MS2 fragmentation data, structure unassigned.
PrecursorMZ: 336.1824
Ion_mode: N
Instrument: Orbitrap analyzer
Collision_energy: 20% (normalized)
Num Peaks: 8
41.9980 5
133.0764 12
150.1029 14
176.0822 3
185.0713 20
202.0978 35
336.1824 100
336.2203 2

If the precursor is [M-H]-, then M = 336.1824 + 1.0073 = 337.1897 Da.
Exam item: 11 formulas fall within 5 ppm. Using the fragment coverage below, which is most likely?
C11H27N7O3S +0.2 ppm, 21%
C19H23N5O -1.7 ppm, 100%
C14H23F4N5 +2.1 ppm, 29%
C11H25ClFN9 -2.6 ppm, 81%
A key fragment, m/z 41.9980, matches CNO- derived from C19H23N5O and has no counterpart in C11H25ClFN9.
best_formula=C19H23N5O ppm_error=-1.7 rdbe=11
Product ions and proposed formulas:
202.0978 C11H12N3O-, loss of C8H10N2
185.0713 C11H9N2O-, loss of C8H13N3
150.1029 C8H12N3-, loss of C11H10N2O
133.0764 C8H9N2-, loss of C11H13N3O
41.9980 CNO-, loss of C18H22N4; cyanate
Interpreted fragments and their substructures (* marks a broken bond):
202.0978 *N(*)C(=O)Cn1c(CC)nc2ccccc21
185.0713 *C(=O)Cn1c(CC)nc2ccccc21
150.1029 *N1CCCCC1c1ncc[nH]1
Hence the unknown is CCc1nc2ccccc2n1CC(=O)N1CCCCC1c1ncc[nH]1, corresponding to C19H23N5O.
